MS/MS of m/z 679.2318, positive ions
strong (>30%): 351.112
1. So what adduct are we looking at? [2M+Na]+
2. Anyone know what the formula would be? C18H17FN2O3
3. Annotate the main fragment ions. 351.112 C18H17FN2NaO3+
4. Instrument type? Bruker timsTOF Pro 2
5. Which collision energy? stepped 20/40 eV
6. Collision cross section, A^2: 253.3
